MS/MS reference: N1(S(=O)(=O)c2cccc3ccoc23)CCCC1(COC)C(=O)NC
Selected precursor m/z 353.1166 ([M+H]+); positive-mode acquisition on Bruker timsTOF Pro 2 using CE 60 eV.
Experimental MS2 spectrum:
80.0506 (14) 82.0661 (34) 85.0657 (5) 89.0394 (100) 98.0604 (8)
112.0763 (5) 114.0920 (33) 117.0343 (93)
CCS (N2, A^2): 171.3
